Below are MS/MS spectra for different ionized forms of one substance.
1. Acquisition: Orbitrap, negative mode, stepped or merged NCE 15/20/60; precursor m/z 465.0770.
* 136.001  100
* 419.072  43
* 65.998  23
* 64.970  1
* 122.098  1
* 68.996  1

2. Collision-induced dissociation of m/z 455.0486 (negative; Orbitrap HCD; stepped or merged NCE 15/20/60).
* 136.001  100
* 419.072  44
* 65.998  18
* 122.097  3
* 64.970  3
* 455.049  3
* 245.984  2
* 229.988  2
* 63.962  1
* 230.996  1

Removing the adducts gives 420.0788 from 465.0770 as [M+HCOO]-, 420.0792 from 455.0486 as [M+Cl]-.
Neutral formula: C17H19F3N2O3S2. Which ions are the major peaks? from the [M+HCOO]- precursor, 419.072 C17H18F3N2O3S2-; 136.001 C4HF3NO-; 65.998 C3NO-. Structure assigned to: N-[2-(CYCLOHEX-1-EN-1-YL)ETHYL]-2-METHYL-5-[5-(TRIFLUOROMETHYL)-1,2-OXAZOL-3-YL]THIOPHENE-3-SULFONAMIDE. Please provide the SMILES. Cc1sc(-c2cc(C(F)(F)F)on2)cc1S(=O)(=O)NCCC1=CCCCC1.
